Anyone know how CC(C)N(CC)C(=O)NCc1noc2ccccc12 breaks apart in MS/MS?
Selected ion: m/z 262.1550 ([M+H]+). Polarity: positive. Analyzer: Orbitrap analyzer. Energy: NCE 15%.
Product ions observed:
abundant (above 30% of base peak): 114.0909 [C6H12NO+]; 72.0440 [C3H6NO+]
less abundant (5-30%): 262.1550 [C14H20N3O2+]; 44.0129 [CH2NO+]
